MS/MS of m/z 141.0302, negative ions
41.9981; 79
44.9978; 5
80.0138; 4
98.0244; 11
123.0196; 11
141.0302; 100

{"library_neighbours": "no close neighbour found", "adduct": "[M-H]-", "formula": "C5H6N2O3", "name": "5-Hydroxymethyluracil", "smiles": "c1[nH]c(=O)[nH]c(=O)c1CO", "instrument": "Orbitrap ID-X", "collision_energy": "NCE 20%"}
